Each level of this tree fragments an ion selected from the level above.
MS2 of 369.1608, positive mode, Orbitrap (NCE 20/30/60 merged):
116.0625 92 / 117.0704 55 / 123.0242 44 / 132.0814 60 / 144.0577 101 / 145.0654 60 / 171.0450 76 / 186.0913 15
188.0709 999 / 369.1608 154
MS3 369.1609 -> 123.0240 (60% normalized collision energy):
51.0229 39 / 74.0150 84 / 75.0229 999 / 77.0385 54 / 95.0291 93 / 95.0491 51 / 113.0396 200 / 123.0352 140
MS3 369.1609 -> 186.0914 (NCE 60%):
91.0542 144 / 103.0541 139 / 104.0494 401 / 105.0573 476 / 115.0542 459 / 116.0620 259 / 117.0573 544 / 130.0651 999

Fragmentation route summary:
C21H22FN2O3+ -(C14H18N2O2)-> C7H4FO+
C21H22FN2O3+ -(C9H10FNO2)-> C12H12NO+
1. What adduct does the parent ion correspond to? [M+H]+
2. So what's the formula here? C21H21FN2O3
3. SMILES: O=C1CCCc2cc(C(=O)N3CCOC(c4ccc(F)cc4)C3)ccc2N1
4. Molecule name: 7-[2-(4-fluorophenyl)morpholine-4-carbonyl]-2,3,4,5-tetrahydro-1H-1-benzazepin-2-one
